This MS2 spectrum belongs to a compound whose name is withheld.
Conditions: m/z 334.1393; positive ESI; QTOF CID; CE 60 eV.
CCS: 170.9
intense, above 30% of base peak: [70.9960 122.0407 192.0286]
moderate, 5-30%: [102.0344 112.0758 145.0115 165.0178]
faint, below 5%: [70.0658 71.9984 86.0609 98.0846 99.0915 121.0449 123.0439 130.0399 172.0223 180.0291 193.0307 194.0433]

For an [M+H]+ ion, the uncharged species has mass 334.1393 - 1.0073 = 333.1320 Da.
54 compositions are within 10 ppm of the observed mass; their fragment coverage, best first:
C17H20FN3OS +2.7 ppm, 100%
C14H21F2N3O2S -0.7 ppm, 99%
C9H16F5N7O -4.9 ppm, 96%
C14H18F3N3O3 +6.0 ppm, 96%
The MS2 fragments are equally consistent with C17H20FN3OS and with C14H21F2N3O2S; C17H20FN3OS is the formula (+2.7 ppm, RDBE 9).
Fragment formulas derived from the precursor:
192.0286 C10H7FNS+, loss of C7H14N2O
180.0291 C9H7FNS+, loss of C8H14N2O
112.0758 C6H10NO+, loss of C11H11FN2S
Which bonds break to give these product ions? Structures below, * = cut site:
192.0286 *Cc1csc(-c2ccccc2F)n1
180.0291 *c1csc(-c2ccccc2F)n1
Result: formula C17H20FN3OS, SMILES CC(=O)N1CCCN(Cc2csc(-c3ccccc3F)n2)CC1
